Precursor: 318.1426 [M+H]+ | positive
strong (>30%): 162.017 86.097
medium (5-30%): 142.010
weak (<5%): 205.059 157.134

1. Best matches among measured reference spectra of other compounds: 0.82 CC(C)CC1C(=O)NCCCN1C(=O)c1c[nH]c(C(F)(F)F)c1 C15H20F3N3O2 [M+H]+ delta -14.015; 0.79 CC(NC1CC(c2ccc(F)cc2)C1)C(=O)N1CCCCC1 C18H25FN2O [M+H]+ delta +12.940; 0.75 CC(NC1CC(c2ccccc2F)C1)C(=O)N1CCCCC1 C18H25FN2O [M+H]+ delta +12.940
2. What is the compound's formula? C14H18F3N3O2
3. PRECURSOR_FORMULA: C14H19F3N3O2+
4. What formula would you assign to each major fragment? 162.017 C6H3F3NO+, 142.010 C6H2F2NO+, 86.097 C5H12N+
5. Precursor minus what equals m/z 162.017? C8H16N2O
6. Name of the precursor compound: N-[(2S)-1-oxo-1-(piperidin-1-yl)propan-2-yl]-5-(trifluoromethyl)-1H-pyrrole-3-carboxamide
7. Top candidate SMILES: CC(NC(=O)c1c[nH]c(C(F)(F)F)c1)C(=O)N1CCCCC1
8. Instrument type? Bruker timsTOF Pro 2
9. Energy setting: 40 eV
10. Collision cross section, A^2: 172.4
